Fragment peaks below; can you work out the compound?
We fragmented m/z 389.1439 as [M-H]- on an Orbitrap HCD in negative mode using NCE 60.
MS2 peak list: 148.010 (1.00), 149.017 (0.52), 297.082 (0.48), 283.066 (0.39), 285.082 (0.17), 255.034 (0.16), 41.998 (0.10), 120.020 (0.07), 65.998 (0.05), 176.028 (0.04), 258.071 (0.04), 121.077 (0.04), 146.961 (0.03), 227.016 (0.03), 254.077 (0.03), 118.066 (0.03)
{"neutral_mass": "390.1514", "precursor_ion": "C22H21N4OS-", "fragments": "297.082 C15H13N4OS-, 285.082 C14H13N4OS-, 283.066 C14H11N4OS-, 258.071 C13H12N3OS-, 255.034 C12H7N4OS-, 227.016 C11H5N3OS-, 41.998 CNO-", "neutral_losses": "C7H8 (toluene) to 297.082", "diagnostic_ions": "41.998 = cyanate", "formula": "C22H22N4OS", "rdbe": "14", "groups": "benzene ring; pyrazole; thiazole", "smiles": "CCCc1[nH]n(-c2nc3ccccc3s2)c(=O)c1C=NCCc1ccccc1", "name": "2-(1,3-benzothiazol-2-yl)-4-{[(2-phenylethyl)imino]methyl}-5-propyl-1,2-dihydro-3H-pyrazol-3-one"}
